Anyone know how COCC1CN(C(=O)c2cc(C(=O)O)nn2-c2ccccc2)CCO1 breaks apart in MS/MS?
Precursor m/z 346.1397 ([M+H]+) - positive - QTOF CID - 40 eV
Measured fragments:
Mz = [77.040,116.051,143.061,144.045,171.055,197.036,199.051,215.046,229.062,328.130];
intensity = [3,3,5,2,3,15,37,51,9,100];
ann = ["C6H5+","","C9H7N2+","","C10H7N2O+","C11H5N2O2+","C11H7N2O2+","C11H7N2O3+","C12H9N2O3+","C17H18N3O4+"]
